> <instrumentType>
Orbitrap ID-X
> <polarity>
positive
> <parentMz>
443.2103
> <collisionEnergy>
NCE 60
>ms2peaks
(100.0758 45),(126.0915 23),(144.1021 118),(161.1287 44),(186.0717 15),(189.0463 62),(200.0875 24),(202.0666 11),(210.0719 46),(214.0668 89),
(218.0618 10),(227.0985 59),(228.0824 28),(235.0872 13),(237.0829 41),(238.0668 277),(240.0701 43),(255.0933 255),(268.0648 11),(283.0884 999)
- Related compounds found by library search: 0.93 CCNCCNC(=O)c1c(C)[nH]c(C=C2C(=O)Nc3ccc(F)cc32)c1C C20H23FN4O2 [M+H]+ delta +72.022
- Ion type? [M+H]+
- Formula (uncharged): C23H27FN4O4
- Functional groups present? amide; lactam; alcohol; tertiary amine; benzene ring; morpholine; aryl fluoride
- Assigned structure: O1CCN(CC(O)CNC(=O)c2c(C)[nH]c(C=C3C(=O)Nc4ccc(F)cc43)c2C)CC1
